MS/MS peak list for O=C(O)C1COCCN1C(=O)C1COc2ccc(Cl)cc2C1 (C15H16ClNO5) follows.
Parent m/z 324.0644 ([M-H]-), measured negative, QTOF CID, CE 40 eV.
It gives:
(130.051 81) = C5H8NO3-
(165.011 40) = C9H6ClO-
(167.027 999) = C9H8ClO-
(193.006 115) = C10H6ClO2-
CCS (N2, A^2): 176.9
